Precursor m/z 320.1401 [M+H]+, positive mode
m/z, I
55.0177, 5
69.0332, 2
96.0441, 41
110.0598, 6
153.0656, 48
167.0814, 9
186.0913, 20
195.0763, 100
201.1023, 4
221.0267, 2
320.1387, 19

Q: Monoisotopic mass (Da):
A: 319.1332
Q: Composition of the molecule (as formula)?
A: C16H18FN3O3
Q: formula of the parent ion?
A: C16H19FN3O3+
Q: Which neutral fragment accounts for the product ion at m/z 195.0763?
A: C7H8FN
Q: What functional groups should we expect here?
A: amide; benzene ring; pyrimidine; aryl fluoride
Q: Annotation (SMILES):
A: c1(=O)[nH]c(C)c(CCC(=O)Nc2ccc(C)c(F)c2)c(=O)n1C
Q: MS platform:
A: Orbitrap ID-X
Q: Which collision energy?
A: stepped or merged NCE 15/20/45/60
